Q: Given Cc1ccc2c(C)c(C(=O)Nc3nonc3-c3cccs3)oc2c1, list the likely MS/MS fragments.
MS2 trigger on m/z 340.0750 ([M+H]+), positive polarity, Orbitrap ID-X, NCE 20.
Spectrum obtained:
**dominant** 147.0801 [C10H11O+], 173.0595 [C11H9O2+], 310.0766, 340.0741 [C17H14N3O3S+]
**intermediate** 194.0016 [C7H4N3O2S+], 215.0813
**minor** 119.0853 [C9H11+], 126.0004, 150.9957 [C6H3N2OS+], 172.0755 [C11H10NO+], 322.0633 [C17H12N3O2S+]
